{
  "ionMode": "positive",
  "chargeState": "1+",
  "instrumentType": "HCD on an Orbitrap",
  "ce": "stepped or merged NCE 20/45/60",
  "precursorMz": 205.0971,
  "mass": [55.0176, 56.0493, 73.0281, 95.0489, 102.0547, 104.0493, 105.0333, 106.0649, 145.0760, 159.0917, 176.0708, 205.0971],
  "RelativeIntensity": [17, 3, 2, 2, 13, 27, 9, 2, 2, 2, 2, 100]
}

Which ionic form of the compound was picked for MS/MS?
[M+H]+
Base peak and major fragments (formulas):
104.0493 C7H6N+; 102.0547 C4H8NO2+; 55.0176 C3H3O+
What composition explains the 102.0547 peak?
C4H8NO2+
Interpret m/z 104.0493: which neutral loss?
C4H7NO2
So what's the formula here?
C11H12N2O2
What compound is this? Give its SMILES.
C1N=C(c2ccccc2)NCC1C(=O)O
